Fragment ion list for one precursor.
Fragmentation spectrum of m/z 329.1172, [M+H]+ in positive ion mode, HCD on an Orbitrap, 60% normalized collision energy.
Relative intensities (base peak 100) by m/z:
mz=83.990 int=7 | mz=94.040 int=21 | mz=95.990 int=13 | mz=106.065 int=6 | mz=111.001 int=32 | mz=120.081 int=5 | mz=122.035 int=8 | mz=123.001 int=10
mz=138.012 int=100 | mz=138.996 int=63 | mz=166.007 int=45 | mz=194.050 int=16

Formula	C15H16N6OS
Smiles	CCn1nnc2c(SCC(=O)N(C)c3ccccc3)ncnc21
